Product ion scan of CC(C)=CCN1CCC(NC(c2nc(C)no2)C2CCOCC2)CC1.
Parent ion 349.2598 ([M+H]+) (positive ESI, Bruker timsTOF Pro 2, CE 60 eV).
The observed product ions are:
67.055:10 69.070:82 79.054:5 81.070:7 82.065:21 84.081:100 96.082:3 97.066:37 99.081:31 114.090:3 122.098:3 142.123:57 152.145:3 154.124:8
Collision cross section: 187.9
